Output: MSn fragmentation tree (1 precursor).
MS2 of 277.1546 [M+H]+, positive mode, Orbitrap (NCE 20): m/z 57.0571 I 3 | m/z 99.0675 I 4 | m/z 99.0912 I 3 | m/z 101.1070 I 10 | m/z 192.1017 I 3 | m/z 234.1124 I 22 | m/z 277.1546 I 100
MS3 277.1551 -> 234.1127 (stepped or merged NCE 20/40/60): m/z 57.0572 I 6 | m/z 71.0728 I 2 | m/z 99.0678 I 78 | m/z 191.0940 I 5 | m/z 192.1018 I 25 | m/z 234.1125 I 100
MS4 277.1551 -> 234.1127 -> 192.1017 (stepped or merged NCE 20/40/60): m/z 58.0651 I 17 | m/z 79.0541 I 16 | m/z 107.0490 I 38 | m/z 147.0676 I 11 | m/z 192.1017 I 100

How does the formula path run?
C15H21N2O3+ -(C2H5N)-> C13H16NO3+ -(C2H2O)-> C11H14NO2+
FORMULA: C15H20N2O3
SMILES: CC(=O)c1ccc(OCC(=O)N2CCN(C)CC2)cc1
